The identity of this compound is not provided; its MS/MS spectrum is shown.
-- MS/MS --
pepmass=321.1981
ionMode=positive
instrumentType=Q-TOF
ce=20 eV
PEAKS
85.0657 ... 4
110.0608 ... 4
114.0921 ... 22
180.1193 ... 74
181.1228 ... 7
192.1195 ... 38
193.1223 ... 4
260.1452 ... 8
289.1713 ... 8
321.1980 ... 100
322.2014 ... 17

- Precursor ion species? [M+H]+
- Exact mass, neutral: 320.1900
- Which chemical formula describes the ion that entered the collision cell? C18H26FN2O2+
- Main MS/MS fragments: 192.1195 C12H15FN+; 180.1193 C11H15FN+; 114.0921 C6H12NO+
- Deduce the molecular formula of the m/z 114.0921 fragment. C6H12NO+
- Interpret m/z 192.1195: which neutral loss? C6H11NO2
- Formula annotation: C18H25FN2O2
- Index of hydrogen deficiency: 7
- Functional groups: amide; methoxy; secondary amine; benzene ring; piperidine; pyrrolidine; aryl fluoride
- Structure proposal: COC1(C(=O)N2CCC(Cc3ccc(F)cc3)C2)CCNCC1
